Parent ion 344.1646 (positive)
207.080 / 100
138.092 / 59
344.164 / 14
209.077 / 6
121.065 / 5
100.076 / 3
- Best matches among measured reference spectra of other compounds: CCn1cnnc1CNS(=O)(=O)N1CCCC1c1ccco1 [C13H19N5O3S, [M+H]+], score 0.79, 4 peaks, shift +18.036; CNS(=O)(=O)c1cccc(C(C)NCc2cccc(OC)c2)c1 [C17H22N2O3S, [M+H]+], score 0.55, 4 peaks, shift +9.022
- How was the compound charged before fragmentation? [M+H]+
- Candidate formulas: C15H25N3O4S (+2.2 ppm), C15H25F4NOS (-5.8 ppm), C12H29N3O4S2 (-7.6 ppm), C10H23F2N7O2S (-8.4 ppm); 51 CHNOPSFCl formulas within 10 ppm
- Give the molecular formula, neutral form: C15H25N3O4S
- Main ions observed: 138.092 C8H12NO+; 121.065 C8H9O+; 100.076 C5H10NO+
- Present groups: tertiary amine, sulfonamide, morpholine, pyrrolidine, furan
- Structure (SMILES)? CC(CN1CCOCC1)NS(=O)(=O)N1CCCC1c1ccco1
- Name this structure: 2-(furan-2-yl)-N-[1-(morpholin-4-yl)propan-2-yl]pyrrolidine-1-sulfonamide
- Which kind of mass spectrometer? Bruker timsTOF Pro 2
- Energy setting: 20 eV
- Collision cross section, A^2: 172.5
